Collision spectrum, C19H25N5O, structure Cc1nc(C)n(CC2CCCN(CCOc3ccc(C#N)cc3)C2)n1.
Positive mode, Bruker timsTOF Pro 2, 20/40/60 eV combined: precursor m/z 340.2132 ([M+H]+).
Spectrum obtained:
ms2 = {340.2137: 100, 243.1495: 79, 189.1029: 88, 146.0609: 13, 136.0875: 2, 128.0499: 3, 125.1207: 4, 119.0492: 3, 118.0658: 6, 116.0504: 4, 112.0875: 3, 110.0970: 14, 102.0344: 4, 97.0889: 7, 96.0811: 4, 91.0551: 4, 82.0655: 8, 71.0734: 4, 68.0497: 2}
CCS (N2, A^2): 173.5
